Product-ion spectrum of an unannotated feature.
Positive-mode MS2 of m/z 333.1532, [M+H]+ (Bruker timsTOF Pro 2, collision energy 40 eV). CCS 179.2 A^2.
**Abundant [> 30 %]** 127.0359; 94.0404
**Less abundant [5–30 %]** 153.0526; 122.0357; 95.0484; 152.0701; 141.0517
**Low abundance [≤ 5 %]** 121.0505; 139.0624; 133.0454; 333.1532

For [M+H]+ the neutral molecule weighs 333.1532 - 1.0073 = 332.1459.
Of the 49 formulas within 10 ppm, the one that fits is C17H18F2N4O (+3.2 ppm, RDBE 10).
Taking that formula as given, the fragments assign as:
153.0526 C9H7F2+, loss of C8H12N4O
152.0701 C6H8N4O+, loss of C11H11F2
141.0517 C8H7F2+, loss of C9H12N4O
139.0624 C5H7N4O+, loss of C12H12F2
127.0359 C7H5F2+, loss of C10H14N4O
122.0357 C5H4N3O+, loss of C12H15F2N
121.0505 C5H5N4+, loss of C12H14F2O
94.0404 C4H4N3+, loss of C13H15F2NO
The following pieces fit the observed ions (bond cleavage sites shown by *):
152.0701 *CNC(=O)c1nccnc1N
139.0624 *NC(=O)c1nccnc1N
122.0357 *C(=O)c1nccnc1N
94.0404 *c1nccnc1N
Name: 3-amino-N-{[1-(2,6-difluorophenyl)cyclopentyl]methyl}pyrazine-2-carboxamide; Formula: C17H18F2N4O; SMILES: C(=O)(NCC1(c2c(F)cccc2F)CCCC1)c1nccnc1N
